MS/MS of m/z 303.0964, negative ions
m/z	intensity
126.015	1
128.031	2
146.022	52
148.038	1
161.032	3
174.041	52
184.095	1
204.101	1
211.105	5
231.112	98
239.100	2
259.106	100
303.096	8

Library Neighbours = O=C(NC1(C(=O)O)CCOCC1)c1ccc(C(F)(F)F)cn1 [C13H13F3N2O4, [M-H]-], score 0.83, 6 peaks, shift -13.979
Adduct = [M-H]-
Candidate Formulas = C13H15F3N2O3 (+0.7 ppm), C10H16N4O7 (+5.8 ppm), C11H12F4N6 (-7.5 ppm), C14H22FO2PS (-8.4 ppm); 46 CHNOPSFCl formulas within 10 ppm
Formula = C13H15F3N2O3
Fragments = 259.106 C12H14F3N2O-; 231.112 C11H14F3N2-; 174.041 C7H5F3N2-
Groups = carboxylic acid, amide, pyridine, trifluoromethyl
Smiles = CCC(C)C(NC(=O)c1ccc(C(F)(F)F)cn1)C(=O)O
Instrument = Bruker timsTOF Pro 2
Collision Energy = 20 eV
Ccs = 182.4
